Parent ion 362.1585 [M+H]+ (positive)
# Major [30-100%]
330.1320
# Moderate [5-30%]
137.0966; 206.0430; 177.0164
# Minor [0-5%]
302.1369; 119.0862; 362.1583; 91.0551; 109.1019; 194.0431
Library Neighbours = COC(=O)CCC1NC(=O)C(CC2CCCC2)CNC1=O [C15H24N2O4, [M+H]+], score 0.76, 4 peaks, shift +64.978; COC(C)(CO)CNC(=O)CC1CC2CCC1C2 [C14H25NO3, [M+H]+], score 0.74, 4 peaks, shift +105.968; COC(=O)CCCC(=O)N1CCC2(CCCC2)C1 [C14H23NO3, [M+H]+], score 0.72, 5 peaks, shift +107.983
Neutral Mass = 361.1501
Formula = C17H22F3NO4
Fragments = 330.1320 C16H19F3NO3+; 302.1369 C15H19F3NO2+; 206.0430 C8H7F3NO2+; 177.0164 C7H4F3O2+; 137.0966 C9H13O+
Smiles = COC(=O)C(CNC(=O)c1c(C(F)(F)F)coc1C)CC1CCCC1
Name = methyl 2-(cyclopentylmethyl)-3-{[2-methyl-4-(trifluoromethyl)furan-3-yl]formamido}propanoate
Instrument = Bruker timsTOF Pro 2
Collision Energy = 20 eV
Ccs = 178.9
